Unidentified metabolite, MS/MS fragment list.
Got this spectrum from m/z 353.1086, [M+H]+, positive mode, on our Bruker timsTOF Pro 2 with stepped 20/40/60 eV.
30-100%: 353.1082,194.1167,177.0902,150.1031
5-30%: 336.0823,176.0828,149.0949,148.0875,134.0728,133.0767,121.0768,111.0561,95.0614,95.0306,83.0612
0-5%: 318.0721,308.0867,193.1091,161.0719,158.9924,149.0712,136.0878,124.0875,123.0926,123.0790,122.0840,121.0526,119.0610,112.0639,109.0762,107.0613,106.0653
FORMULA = C15H17FN4O3S
SMILES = Cn1nccc1C1NC(=O)CCC1NS(=O)(=O)c1ccccc1F
NAME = 2-fluoro-N-[(2R,3R)-2-(1-methyl-1H-pyrazol-5-yl)-6-oxopiperidin-3-yl]benzene-1-sulfonamide
